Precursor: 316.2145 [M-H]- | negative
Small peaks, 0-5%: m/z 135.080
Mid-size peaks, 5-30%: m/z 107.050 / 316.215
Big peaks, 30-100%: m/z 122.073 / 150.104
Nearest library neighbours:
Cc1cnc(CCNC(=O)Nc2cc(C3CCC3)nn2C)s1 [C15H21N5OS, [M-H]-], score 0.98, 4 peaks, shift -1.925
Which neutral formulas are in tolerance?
C17H27N5O (+0.7 ppm), C17H35NS2 (+2.2 ppm), C16H32ClN3O (-5.1 ppm); 9 CHNOPSFCl formulas within 10 ppm
Give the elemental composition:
C17H27N5O
Index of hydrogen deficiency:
7
What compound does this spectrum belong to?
3-(3-cyclobutyl-1-methyl-1H-pyrazol-5-yl)-1-(1-cyclopropylpiperidin-4-yl)urea
Deduced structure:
Cn1nc(C2CCC2)cc1NC(=O)NC1CCN(C2CC2)CC1
Instrument:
Bruker timsTOF Pro 2
Which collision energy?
20/40/60 eV combined
Collision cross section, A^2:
195.5
